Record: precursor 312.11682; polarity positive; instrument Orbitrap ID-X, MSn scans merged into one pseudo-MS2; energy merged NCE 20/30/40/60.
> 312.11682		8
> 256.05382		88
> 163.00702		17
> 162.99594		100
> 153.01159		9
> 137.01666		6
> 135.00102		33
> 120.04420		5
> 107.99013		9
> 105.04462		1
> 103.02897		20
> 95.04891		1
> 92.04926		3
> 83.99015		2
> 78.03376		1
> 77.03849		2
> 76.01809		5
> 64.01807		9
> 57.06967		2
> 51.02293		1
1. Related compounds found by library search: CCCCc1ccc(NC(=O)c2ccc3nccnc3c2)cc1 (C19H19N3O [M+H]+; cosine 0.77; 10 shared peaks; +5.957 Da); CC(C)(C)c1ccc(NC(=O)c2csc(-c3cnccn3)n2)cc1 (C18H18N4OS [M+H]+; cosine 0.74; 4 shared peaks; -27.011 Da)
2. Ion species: [M+H]+
3. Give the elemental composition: C17H17N3OS
4. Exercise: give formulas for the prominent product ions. 256.05382 C13H10N3OS+; 162.99594 C7H3N2OS+; 135.00102 C6H3N2S+
5. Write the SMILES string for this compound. CCC(C)c1ccccc1NC(=O)c1ccc2nsnc2c1
